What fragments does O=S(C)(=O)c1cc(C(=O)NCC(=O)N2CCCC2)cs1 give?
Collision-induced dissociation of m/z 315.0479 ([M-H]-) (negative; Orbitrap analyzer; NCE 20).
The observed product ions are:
    m/z: 63.962 | rel: 7 | annotation: O2S-
    m/z: 78.985 | rel: 76 | annotation: CH3O2S-
    m/z: 80.980 | rel: 24 | annotation: C4HS-
    m/z: 153.067 | rel: 2 | annotation: C7H9N2O2-
    m/z: 160.973 | rel: 16 | annotation: C5H5O2S2-
    m/z: 163.981 | rel: 7 | annotation: C7H2NO2S-
    m/z: 235.055 | rel: 100 | annotation: C11H11N2O2S-
    m/z: 315.049 | rel: 10 | annotation: C12H15N2O4S2-
